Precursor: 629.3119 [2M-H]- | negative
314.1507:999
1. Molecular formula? C17H21N3O3
2. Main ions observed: 314.1507 C17H20N3O3-
3. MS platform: Bruker timsTOF Pro 2
4. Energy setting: 20 eV
5. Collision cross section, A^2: 246.0
